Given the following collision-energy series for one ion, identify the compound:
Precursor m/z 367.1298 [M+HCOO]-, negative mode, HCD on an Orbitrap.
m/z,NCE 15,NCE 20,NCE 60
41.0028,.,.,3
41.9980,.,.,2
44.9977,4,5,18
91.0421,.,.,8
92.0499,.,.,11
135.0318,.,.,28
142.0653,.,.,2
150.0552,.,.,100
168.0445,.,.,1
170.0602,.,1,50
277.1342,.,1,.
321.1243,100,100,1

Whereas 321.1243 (C19H17N2O3-) is the most intense fragment under gentle conditions, 150.0552 (C8H8NO2-) prevails under harsh ones.
Question: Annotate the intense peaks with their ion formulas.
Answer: 321.1243 C19H17N2O3-, 170.0602 C11H8NO-, 150.0552 C8H8NO2-, 135.0318 C7H5NO2-, 92.0499 C6H6N-, 44.9977 CHO2-
Question: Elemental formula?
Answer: C19H18N2O3
Question: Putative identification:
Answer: METHYL 3-[3-(1H-INDOL-4-YL)PROPANAMIDO]BENZOATE
Question: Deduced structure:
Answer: COC(=O)c1cccc(NC(=O)CCc2cccc3[nH]ccc23)c1
